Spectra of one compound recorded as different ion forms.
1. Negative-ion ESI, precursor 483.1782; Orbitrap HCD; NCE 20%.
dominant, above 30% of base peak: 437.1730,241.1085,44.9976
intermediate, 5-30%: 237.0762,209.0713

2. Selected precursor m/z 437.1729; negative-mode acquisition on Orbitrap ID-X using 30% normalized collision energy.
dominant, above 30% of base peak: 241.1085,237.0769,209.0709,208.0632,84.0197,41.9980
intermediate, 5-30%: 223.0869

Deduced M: 438.1800 from 483.1782 as [M+HCOO]-; 438.1802 from 437.1729 as [M-H]-.
Formula	C25H22N6O2
Fragments	from the [M-H]- precursor, 41.9980 CNO-
Smiles	COc1ccccc1-n1nnc(C(=O)NCCc2c[nH]c3ccccc23)c1-c1ccccn1
